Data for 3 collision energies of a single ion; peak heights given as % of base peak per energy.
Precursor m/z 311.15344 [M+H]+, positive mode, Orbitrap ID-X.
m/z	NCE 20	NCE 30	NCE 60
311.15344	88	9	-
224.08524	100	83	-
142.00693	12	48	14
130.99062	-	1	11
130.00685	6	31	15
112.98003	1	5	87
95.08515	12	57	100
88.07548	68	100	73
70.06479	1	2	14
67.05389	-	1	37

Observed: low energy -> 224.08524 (C10H14N3OS+) base peak; high energy -> 95.08515 (C7H11+) base peak.
1. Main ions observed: 224.08524 C10H14N3OS+, 142.00693 C4H4N3OS+, 130.00685 C3H4N3OS+, 112.98003 C3HN2OS+, 95.08515 C7H11+, 88.07548 C4H10NO+, 70.06479 C4H8N+, 67.05389 C5H7+
2. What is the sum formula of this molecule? C14H22N4O2S
3. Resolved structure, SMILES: O=C(NCC1(N2CCOCC2)CCCCC1)c1cnsn1
